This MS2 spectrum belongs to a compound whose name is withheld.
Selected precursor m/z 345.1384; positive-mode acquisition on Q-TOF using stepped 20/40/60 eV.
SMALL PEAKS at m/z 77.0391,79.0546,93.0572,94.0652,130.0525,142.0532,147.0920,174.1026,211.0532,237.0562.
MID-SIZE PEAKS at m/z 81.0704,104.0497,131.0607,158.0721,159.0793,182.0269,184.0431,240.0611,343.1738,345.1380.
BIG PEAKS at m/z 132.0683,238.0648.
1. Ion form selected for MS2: [M+H]+
2. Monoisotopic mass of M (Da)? 344.1307
3. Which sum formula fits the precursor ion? C17H21N4O2S+
4. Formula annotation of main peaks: 238.0648 C10H12N3O2S+, 158.0721 C9H8N3+, 132.0683 C8H8N2+, 131.0607 C8H7N2+, 104.0497 C7H6N+, 93.0572 C6H7N+, 81.0704 C6H9+, 79.0546 C6H7+
5. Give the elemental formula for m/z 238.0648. C10H12N3O2S+
6. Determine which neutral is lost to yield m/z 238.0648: C7H9N
7. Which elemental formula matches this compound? C17H20N4O2S
8. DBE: 10
9. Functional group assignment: sulfone; nitrile; benzene ring; pyrazole
10. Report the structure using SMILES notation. CS(=O)(=O)c1ccccc1-n1cc(NC2CCC(C#N)CC2)cn1
